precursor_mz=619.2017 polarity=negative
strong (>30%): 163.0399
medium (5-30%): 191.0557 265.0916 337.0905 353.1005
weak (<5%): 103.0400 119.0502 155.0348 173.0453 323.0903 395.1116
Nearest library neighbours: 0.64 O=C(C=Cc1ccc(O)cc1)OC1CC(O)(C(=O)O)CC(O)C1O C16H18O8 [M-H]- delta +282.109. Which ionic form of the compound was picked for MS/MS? [M-H]-. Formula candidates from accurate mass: C19H38ClFN10O6S2 (0.0 ppm), C29H30F5N6O2P (+0.3 ppm), C30H36O14 (-2.5 ppm), C32H39Cl2F5S (+3.2 ppm), C21H33ClN10O10 (+3.2 ppm); 443 CHNOPSFCl formulas within 5 ppm. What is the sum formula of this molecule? C30H36O14. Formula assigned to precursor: C30H35O14-. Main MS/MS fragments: 265.0916 C10H17O8-; 191.0557 C7H11O6-; 163.0399 C9H7O3-. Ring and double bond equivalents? 13. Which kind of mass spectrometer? Orbitrap ID-X. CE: NCE 30.
